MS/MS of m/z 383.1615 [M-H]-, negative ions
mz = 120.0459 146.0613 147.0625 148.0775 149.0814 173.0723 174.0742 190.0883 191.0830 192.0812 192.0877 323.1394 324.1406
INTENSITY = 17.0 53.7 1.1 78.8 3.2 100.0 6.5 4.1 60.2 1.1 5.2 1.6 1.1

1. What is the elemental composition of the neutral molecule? C21H24N2O5
2. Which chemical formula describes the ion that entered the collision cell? C21H23N2O5-
3. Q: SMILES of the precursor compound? COc1cccc(C(C)(CC(=O)O)NC(=O)c2cc3c([nH]c2=O)CCCC3)c1
4. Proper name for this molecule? 3-(3-methoxyphenyl)-3-[(2-oxo-1,2,5,6,7,8-hexahydroquinolin-3-yl)formamido]butanoic acid
5. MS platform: Bruker timsTOF Pro 2
6. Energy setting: 60 eV
7. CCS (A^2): 197.4
